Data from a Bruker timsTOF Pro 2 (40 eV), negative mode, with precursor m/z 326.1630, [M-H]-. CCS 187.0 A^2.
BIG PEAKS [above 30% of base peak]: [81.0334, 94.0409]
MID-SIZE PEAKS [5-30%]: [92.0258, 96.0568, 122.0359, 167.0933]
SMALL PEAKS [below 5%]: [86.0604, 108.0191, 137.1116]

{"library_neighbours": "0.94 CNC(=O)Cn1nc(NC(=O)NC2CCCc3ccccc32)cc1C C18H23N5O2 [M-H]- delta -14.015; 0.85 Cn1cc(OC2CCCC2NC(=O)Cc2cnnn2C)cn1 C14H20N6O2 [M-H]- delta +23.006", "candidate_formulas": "C9H23ClFN9O (+1.4 ppm), C17H21N5O2 (+2.3 ppm), C14H22F5N3 (-9.5 ppm), C22H21N3 (-10.0 ppm); 31 CHNOPSFCl formulas within 10 ppm", "formula": "C17H21N5O2", "fragments": "167.0933 C7H11N4O-; 122.0359 C5H4N3O-; 96.0568 C4H6N3-; 94.0409 C4H4N3-; 92.0258 C4H2N3-", "smiles": "CCNC(=O)Cn1ccc(NC(=O)NC2CCc3ccccc32)n1"}
